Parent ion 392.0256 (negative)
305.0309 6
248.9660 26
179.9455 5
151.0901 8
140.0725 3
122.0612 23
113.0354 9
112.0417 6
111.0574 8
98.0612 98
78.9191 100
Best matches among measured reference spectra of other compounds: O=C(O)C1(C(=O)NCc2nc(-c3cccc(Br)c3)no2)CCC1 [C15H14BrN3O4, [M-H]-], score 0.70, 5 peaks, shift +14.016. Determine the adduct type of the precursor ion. [M-H]-. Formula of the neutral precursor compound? C16H16BrN3O4. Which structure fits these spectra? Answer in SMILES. CC(NC(=O)C1(C(=O)O)CCC1)c1nc(-c2ccc(Br)cc2)no1. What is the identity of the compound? 1-({1-[3-(4-bromophenyl)-1,2,4-oxadiazol-5-yl]ethyl}carbamoyl)cyclobutane-1-carboxylic acid. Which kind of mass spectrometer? Bruker timsTOF Pro 2. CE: 60 eV. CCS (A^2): 193.5.
